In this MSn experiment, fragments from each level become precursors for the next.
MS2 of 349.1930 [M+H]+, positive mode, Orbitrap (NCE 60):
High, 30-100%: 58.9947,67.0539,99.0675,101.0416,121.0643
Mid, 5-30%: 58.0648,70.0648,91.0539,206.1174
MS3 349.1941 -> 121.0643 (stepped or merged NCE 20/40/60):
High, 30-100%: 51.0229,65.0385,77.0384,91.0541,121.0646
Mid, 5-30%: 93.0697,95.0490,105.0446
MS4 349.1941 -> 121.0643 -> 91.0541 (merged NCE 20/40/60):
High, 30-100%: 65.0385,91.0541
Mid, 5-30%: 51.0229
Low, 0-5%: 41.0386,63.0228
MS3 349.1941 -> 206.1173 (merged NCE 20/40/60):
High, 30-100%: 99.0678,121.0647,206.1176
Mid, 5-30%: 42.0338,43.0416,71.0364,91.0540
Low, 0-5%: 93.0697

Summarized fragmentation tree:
C19H29N2O2S+ -(C11H20N2OS)-> C8H9O+ -(CH2O)-> C7H7+
C19H29N2O2S+ -(C7H13NS)-> C12H16NO2+
{"formula": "C19H28N2O2S", "smiles": "Cc1ccccc1OCC(=O)N1CCCN(C2CCSCC2)CC1"}
